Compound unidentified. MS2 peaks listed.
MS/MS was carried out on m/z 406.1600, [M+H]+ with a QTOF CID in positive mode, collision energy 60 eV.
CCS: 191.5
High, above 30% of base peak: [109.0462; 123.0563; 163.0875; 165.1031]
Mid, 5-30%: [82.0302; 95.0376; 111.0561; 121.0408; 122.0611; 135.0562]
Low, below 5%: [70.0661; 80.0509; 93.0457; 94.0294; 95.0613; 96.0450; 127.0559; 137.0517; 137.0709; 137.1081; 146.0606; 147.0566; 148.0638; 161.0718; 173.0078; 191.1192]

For [M+H]+ the neutral molecule weighs 406.1600 - 1.0073 = 405.1527.
136 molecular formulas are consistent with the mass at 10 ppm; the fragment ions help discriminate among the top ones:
C13H24FN9OS2 -0.5 ppm, 100%
C18H18F3N7O +0.6 ppm, 100%
C20H24FN3O3S +1.2 ppm, 100%
C12H20FN9O6 +1.6 ppm, 100%
C15H19F4N7O2 -2.3 ppm, 100%
While C20H24FN3O3S and C18H18F3N7O explain an equal share of the peaks, the assignment goes to C20H24FN3O3S (+1.2 ppm, RDBE 10).
Annotated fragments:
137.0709 C7H9N2O+, loss of C13H16FNO2S
109.0462 C7H6F+, loss of C13H19N3O3S; fluorobenzyl
Substructures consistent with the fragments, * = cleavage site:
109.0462 *c1ccc(C)c(F)c1
Verdict: 3-{[1-(3-fluoro-4-methylbenzenesulfonyl)pyrrolidin-3-yl]oxy}-2-(pyrrolidin-1-yl)pyridine, formula C20H24FN3O3S, SMILES Cc1ccc(S(=O)(=O)N2CCC(Oc3cccnc3N3CCCC3)C2)cc1F.
